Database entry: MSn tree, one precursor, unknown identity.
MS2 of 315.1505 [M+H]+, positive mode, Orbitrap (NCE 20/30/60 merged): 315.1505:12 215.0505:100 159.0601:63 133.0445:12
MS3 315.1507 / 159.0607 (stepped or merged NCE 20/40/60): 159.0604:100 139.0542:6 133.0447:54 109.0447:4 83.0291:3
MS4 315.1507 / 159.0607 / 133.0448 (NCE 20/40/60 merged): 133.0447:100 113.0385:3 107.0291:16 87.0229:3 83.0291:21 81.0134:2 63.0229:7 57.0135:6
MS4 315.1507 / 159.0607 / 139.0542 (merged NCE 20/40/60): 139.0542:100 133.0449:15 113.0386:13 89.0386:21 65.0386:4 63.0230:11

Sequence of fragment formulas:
C18H20FN2O2+, minus C7H12N2O2 gives C11H8F+, minus C2H2 gives C9H6F+
C18H20FN2O2+, minus C7H12N2O2 gives C11H8F+, minus FH gives C11H7+
formula: C18H19FN2O2
smiles: O=C(c1ccc(Oc2ccc(F)cc2)cc1)N1CCCNCC1
